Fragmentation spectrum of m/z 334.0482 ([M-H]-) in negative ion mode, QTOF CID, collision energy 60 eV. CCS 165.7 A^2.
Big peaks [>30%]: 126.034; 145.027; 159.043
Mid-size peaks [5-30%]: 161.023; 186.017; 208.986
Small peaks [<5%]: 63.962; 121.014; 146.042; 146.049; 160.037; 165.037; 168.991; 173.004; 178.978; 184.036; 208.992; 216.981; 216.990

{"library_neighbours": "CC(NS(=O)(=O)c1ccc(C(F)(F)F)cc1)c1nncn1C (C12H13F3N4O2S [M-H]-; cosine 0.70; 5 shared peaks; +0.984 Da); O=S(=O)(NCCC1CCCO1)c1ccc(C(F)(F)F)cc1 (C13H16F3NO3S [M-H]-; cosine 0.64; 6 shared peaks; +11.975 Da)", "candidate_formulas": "C12H12F3N3O3S (+1.0 ppm), C14H16ClF2NO2S (-1.1 ppm), C20H14ClNS (+5.8 ppm); 94 CHNOPSFCl formulas within 10 ppm", "formula": "C12H12F3N3O3S", "precursor_ion": "C12H11F3N3O3S-", "fragments": "145.027 C7H4F3-", "smiles": "Cc1noc(C(C)NS(=O)(=O)c2cccc(C(F)(F)F)c2)n1"}
